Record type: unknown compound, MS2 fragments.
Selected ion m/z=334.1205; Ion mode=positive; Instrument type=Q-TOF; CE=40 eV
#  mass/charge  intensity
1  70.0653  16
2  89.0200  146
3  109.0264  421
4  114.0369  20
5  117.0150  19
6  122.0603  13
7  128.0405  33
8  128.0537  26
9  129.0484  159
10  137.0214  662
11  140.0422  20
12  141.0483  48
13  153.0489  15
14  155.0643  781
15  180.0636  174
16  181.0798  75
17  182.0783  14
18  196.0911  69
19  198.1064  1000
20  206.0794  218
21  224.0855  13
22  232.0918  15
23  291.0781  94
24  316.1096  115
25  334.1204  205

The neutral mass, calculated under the [M+H]+ assumption, is 334.1205 - 1.0073 = 333.1132 Da.
70 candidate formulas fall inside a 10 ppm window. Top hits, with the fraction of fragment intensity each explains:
C9H16FN9O2S +0.2 ppm, 100%
C13H17F2N3O5 -1.2 ppm, 100%
C14H18F3N3OS +2.9 ppm, 100%
C16H19N3O3S -4.5 ppm, 100%
C11H16F5N3O3 +6.1 ppm, 100%
Candidates C14H18F3N3OS and C13H17F2N3O5 explain the spectrum equally; C14H18F3N3OS is correct (+2.9 ppm, RDBE 6).
How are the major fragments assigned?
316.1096 C14H17F3N3S+, loss of water (H2O)
206.0794 C9H11F3NO+, loss of C5H8N2S
198.1064 C9H16N3S+, loss of C5H3F3O
180.0636 C7H9F3NO+, loss of C7H10N2S
155.0643 C7H11N2S+, loss of C7H8F3NO
137.0214 C5H4F3O+, loss of C9H15N3S
129.0484 C5H9N2S+, loss of C9H10F3NO
109.0264 C4H4F3+, loss of C10H15N3OS
89.0200 C4H3F2+, loss of C10H16FN3OS
The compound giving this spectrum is rac-1-(5-ethyl-1,3-thiazol-2-yl)-4-[(1R,2R)-2-(trifluoromethyl)cyclopropanecarbonyl]piperazine, C14H18F3N3OS, SMILES CCc1cnc(N2CCN(C(=O)C3CC3C(F)(F)F)CC2)s1.
